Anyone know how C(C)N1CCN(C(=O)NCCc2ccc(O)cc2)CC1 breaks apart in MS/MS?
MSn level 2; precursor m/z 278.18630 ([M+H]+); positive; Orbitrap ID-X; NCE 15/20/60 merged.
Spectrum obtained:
MEDIUM (5-30%):
72.08045	44.04935	113.10699	87.09135
LARGE (above 30% of base peak):
115.12266
